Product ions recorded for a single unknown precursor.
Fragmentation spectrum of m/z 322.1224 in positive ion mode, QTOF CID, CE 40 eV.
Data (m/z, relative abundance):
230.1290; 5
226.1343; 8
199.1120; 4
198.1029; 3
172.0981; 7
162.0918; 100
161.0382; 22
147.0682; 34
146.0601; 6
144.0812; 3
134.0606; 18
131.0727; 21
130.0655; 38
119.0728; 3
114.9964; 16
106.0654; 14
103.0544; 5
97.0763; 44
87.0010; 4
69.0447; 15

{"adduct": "[M+H]+", "formula": "C15H19N3O3S", "smiles": "CCn1cncc1S(=O)(=O)N1CCCc2cccc(OC)c21", "name": "1-[(1-ethyl-1H-imidazol-5-yl)sulfonyl]-8-methoxy-1,2,3,4-tetrahydroquinoline"}
